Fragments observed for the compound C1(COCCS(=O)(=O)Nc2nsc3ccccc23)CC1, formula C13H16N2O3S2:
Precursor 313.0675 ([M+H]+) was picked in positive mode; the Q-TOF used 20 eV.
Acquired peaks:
150.025 921
163.033 89
177.049 159
189.049 97
195.059 128
203.065 146
204.072 381
241.011 118
259.021 922
313.068 999
